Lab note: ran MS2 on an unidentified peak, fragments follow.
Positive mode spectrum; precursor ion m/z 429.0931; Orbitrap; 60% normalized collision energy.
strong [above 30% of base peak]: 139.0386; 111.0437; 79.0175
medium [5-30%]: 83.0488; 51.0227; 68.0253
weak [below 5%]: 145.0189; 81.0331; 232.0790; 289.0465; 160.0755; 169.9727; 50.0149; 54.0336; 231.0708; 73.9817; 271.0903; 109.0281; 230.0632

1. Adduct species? [M+H]+
2. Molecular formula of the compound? C21H20N2O4S2
3. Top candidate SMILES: COC(=O)c1ccc(CSc2nc3c(c(=O)n2-c2cc(C)cc(C)c2)SCC3)o1
